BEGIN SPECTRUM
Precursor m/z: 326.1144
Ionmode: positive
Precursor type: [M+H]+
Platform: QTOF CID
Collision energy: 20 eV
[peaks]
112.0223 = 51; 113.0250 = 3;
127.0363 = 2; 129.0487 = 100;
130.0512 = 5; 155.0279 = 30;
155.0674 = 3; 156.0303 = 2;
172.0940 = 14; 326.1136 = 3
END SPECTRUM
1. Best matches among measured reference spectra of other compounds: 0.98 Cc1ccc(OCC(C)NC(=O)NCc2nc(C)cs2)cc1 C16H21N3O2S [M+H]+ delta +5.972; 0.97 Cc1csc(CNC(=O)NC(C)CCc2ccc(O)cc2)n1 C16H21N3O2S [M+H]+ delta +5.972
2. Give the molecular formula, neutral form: C15H17F2N3OS
3. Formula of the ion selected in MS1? C15H18F2N3OS+
4. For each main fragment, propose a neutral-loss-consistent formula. 172.0940 C9H12F2N+, 155.0279 C6H7N2OS+
5. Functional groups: urea; benzene ring; thiazole; aryl fluoride
6. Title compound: 1-[1-(2,6-difluorophenyl)propan-2-yl]-3-[(4-methyl-1,3-thiazol-2-yl)methyl]urea
7. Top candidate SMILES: Cc1csc(CNC(=O)NC(C)Cc2c(F)cccc2F)n1
